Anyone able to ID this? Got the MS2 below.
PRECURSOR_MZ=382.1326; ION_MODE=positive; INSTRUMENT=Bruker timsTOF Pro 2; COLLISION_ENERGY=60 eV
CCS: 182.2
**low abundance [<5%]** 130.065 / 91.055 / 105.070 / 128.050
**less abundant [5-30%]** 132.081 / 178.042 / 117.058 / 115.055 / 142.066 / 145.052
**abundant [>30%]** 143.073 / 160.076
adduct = [M+H]+
neutral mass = 381.1244
diagnostic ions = 130.065 = indolylmethyl (quinolinium), 91.055 = benzyl/tropylium
formula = C21H20ClN3O2
groups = amide, lactam, benzene ring, indole, aryl chloride
smiles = c1[nH]c2cc(Cl)ccc2c1CCNC(=O)C1CC(=O)N(C)c2ccccc21
